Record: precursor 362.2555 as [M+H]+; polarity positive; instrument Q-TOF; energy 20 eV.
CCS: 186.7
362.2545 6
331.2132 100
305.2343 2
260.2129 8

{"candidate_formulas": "C19H31N5O2 (+1.2 ppm), C16H32FN5O3 (-1.9 ppm), C19H39NOS2 (+2.5 ppm), C18H36ClN3O2 (-3.8 ppm); 14 CHNOPSFCl formulas within 10 ppm", "formula": "C19H31N5O2", "rdbe": "7", "smiles": "C(C)C(C)C1CN(Cc2ccc(C)nc2)CCN1CC(=O)NC(=O)NC"}
